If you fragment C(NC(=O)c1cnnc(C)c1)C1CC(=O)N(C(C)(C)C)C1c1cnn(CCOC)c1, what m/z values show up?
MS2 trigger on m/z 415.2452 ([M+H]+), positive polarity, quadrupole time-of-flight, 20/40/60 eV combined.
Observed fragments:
#peak_mz|Relative intensity
222.1241|100
415.2458|50
278.1864|34
359.1830|22
177.1025|15
145.0766|15
210.1236|14
205.0977|12
150.0670|12
127.0871|11
138.0671|10
266.1861|8
165.1030|8
190.0980|8
220.1083|6
119.0614|5
164.0823|5
147.0562|5
133.0763|5
118.0659|5
Ion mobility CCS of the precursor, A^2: 204.3
